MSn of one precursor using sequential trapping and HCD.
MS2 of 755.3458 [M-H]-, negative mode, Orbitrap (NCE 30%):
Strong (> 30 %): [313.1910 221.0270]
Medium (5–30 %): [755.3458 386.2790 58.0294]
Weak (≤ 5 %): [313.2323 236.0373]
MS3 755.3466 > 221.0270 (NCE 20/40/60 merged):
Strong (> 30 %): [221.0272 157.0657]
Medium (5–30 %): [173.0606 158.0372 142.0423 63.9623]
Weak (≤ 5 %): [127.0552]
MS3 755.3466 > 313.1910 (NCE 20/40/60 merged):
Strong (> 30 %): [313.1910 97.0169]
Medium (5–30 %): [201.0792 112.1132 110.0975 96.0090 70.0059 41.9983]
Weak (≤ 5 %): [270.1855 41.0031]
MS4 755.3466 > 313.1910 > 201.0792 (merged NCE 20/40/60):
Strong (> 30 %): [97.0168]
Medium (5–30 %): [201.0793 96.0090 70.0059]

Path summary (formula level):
C42H51N4O7S- -(C31H42N4O4)-> C11H9O3S-
1. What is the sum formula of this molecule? C42H52N4O7S
2. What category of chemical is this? Organic acids and derivatives > Peptidomimetics > Hybrid peptides
3. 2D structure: COc1ccc2cc(S(=O)(=O)NC(CC(=O)NC(Cc3ccc(CN4C(C)CCCC4C)cc3)C(=O)N(C)C(C)C)c3ccc4c(c3)OCO4)ccc2c1
